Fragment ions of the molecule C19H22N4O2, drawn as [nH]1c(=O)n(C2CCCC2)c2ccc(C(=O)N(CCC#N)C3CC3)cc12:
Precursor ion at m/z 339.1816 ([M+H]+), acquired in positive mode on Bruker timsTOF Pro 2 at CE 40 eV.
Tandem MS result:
Minor, 0-5%: 105.0457
Intermediate, 5-30%: 133.0405, 229.0977
Dominant, 30-100%: 161.0355
CCS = 189.6
